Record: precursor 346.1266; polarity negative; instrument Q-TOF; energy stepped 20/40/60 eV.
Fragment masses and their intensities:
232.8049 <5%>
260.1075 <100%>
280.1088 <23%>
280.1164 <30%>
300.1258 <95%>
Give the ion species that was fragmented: [M+HCOO]-
MONOISOTOPIC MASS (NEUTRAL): 301.1290
Neutral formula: C15H18F3NO2
Precursor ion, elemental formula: C16H19F3NO4-
Assigned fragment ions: 260.1075 C15H15FNO2-
What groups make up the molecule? amide, benzene ring, trifluoromethyl
Q: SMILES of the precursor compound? Cc1ccccc1C1CC(NC(=O)COCC(F)(F)F)C1
